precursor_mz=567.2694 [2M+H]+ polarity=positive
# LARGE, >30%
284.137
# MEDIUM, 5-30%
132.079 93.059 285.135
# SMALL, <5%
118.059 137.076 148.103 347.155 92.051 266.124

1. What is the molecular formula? C16H17N3O2
2. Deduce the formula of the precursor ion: C32H35N6O4+
3. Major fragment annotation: 93.059 C6H7N+
4. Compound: N-cyclopropyl-1-methyl-2-oxo-N-[(pyridin-3-yl)methyl]-1,2-dihydropyridine-4-carboxamide
5. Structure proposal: Cn1ccc(C(=O)N(Cc2cccnc2)C2CC2)cc1=O
6. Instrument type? Bruker timsTOF Pro 2
7. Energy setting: 20/40/60 eV combined
